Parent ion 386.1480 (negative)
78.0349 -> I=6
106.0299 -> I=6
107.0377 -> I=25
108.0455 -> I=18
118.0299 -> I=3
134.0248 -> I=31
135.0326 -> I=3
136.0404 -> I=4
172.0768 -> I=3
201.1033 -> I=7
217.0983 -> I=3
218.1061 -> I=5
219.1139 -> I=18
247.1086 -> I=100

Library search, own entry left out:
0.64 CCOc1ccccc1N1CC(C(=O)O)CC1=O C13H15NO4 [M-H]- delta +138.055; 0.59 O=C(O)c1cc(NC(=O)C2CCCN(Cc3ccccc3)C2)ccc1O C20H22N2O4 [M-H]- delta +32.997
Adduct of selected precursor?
[M-H]-
Elemental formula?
C18H21N5O5
Which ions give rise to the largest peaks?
247.1086 C13H15N2O3-, 134.0248 C7H4NO2-, 107.0377 C6H5NO-
Substructure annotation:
amide; urea; benzene ring; piperidine
Translate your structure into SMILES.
Cc1noc(CNC(=O)N2CCC(C(=O)Nc3ccc4c(c3)OCO4)CC2)n1
Instrument:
Orbitrap ID-X, MSn scans merged into one pseudo-MS2
CE:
NCE 15/20/40/60 merged
